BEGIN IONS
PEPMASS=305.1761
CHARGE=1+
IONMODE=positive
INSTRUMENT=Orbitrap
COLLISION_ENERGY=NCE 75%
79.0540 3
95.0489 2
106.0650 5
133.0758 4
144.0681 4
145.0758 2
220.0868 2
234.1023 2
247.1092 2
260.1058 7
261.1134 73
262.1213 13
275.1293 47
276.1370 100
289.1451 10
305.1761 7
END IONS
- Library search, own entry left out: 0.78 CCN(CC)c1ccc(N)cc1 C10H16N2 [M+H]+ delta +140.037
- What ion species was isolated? [M+H]+
- neutral_monoisotopic_mass: 304.1688
- Candidate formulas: C19H20N4 (+0.1 ppm), C15H25FO5 (+0.7 ppm), C16H29FS2 (-2.1 ppm), C16H21FN4O (-3.7 ppm), C18H24O4 (+4.5 ppm); 9 CHNOPSFCl formulas within 5 ppm
- Molecular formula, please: C19H20N4
- Please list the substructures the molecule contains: benzene ring; imidazole
- Suggested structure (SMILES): CCCc1nc2c(C)cc(-c3nc4ccccc4n3C)cc2[nH]1
